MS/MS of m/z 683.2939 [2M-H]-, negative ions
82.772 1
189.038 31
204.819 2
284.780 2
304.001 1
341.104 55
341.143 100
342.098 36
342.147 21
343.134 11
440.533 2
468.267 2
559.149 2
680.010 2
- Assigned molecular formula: C18H22N4OS
- Annotated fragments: 341.143 C18H21N4OS-
- Structure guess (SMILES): Cc1ccc(-c2nnc(SCCCC3(C#N)CCOCC3)[nH]2)cc1
- Instrument: Bruker timsTOF Pro 2
- Collision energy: stepped 20/40/60 eV
- Collision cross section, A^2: 256.9
